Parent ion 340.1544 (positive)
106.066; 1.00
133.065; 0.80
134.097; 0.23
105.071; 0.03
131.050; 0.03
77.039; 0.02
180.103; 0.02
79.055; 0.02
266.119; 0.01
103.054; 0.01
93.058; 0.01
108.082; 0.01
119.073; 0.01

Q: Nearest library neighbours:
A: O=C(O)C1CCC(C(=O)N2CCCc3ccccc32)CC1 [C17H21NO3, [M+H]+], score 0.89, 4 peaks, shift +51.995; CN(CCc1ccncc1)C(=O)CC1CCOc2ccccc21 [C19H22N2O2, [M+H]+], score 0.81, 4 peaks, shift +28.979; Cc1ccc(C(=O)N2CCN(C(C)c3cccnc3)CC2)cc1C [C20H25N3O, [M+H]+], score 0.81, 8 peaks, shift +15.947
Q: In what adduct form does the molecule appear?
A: [M+H]+
Q: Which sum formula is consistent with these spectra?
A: C20H21NO4
Q: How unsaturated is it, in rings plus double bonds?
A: 11
Q: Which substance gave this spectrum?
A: 3-{4-[2-(2,3-dihydro-1-benzofuran-5-yl)acetamido]phenyl}-2-methylpropanoic acid
Q: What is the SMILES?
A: CC(Cc1ccc(NC(=O)Cc2ccc3c(c2)CCO3)cc1)C(=O)O
Q: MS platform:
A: Bruker timsTOF Pro 2
Q: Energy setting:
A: 40 eV
Q: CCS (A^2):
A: 190.2
